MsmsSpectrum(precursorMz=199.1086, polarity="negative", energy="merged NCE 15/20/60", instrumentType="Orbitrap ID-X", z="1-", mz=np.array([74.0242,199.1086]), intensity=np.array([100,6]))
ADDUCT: [M-H]-
CANDIDATE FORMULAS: C9H16N2O3 (-1.1 ppm)
FORMULA: C9H16N2O3
CLASS: Organic acids and derivatives > Carboxylic acids and derivatives
GROUPS: carboxylic acid, urea
SMILES: O=C(O)CNC(=O)NC1CCCCC1
NAME: N-[(CYCLOHEXYLAMINO)CARBONYL]GLYCINE
